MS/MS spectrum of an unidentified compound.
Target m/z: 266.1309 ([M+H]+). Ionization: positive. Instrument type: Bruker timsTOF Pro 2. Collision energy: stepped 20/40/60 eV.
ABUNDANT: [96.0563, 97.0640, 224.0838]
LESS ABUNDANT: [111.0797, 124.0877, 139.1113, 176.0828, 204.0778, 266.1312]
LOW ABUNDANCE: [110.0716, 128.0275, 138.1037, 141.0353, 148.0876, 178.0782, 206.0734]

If [M+H]+ is correct, the neutral compound is 266.1309 - 1.0073 = 265.1236 Da.
Of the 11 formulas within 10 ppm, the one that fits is C13H16FN3O2 (+3.7 ppm, RDBE 7).
Candidate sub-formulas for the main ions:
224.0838 C10H11FN3O2+, loss of propene (C3H6)
206.0734 C10H9FN3O+, loss of C3H8O
204.0778 C10H10N3O2+, loss of C3H7F
139.1113 C9H15O+, loss of C4H2FN3O
Proposed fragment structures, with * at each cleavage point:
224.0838 *Oc1cc(F)ccc1OCc1ncnn1C
206.0734 *c1cc(F)ccc1OCc1ncnn1C
204.0778 *Oc1cc(*)ccc1OCc1ncnn1C
We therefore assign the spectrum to CC(C)Oc1cc(F)ccc1OCc1ncnn1C, a compound of formula C13H16FN3O2.
